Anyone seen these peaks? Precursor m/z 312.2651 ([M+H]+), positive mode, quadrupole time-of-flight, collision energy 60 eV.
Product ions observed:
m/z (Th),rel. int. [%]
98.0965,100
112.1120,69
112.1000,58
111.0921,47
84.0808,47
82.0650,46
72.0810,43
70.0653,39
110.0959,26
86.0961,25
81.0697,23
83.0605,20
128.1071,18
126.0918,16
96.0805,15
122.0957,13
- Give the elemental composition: C17H33N3O2
- Identify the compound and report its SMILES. CC1CCCN(C(=O)CN2CCCN(CC(C)(C)O)CC2)C1
